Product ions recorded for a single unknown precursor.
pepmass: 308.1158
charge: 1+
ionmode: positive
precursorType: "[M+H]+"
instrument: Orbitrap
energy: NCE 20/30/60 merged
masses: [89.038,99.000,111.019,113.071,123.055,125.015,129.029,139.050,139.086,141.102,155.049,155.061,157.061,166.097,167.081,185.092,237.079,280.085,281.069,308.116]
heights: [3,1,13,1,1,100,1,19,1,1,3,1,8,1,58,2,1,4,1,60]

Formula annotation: C15H18ClN3O2. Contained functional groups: amide; benzene ring; pyrazole; aryl chloride. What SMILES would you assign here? n1(CC)cc(C(=O)NCc2ccc(Cl)cc2)c(OCC)n1.
